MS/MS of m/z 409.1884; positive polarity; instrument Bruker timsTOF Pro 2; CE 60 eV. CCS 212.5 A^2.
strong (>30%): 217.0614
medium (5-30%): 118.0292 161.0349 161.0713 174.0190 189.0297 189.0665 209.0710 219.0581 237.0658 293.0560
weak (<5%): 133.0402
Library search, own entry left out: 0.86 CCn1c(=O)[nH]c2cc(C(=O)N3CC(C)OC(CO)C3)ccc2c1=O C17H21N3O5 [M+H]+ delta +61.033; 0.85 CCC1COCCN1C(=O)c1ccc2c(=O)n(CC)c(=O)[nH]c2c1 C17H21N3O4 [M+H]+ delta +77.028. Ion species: [M+H]+. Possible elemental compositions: C22H24N4O4 (+3.4 ppm), C17H22F2N8O2 (-5.5 ppm), C16H25N8O3P (+5.9 ppm), C11H28Cl2F2N10 (-7.9 ppm), C12H25ClF4N8O (+8.6 ppm); 121 CHNOPSFCl formulas within 10 ppm. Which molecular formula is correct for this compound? C22H24N4O4. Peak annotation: 217.0614 C11H9N2O3+; 189.0665 C10H9N2O2+; 174.0190 C9H4NO3+. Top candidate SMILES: CCN(CC)C(=O)c1cccc(NC(=O)c2ccc3c(=O)n(CC)c(=O)[nH]c3c2)c1. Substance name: N-[3-(diethylcarbamoyl)phenyl]-3-ethyl-2,4-dioxo-1,2,3,4-tetrahydroquinazoline-7-carboxamide.
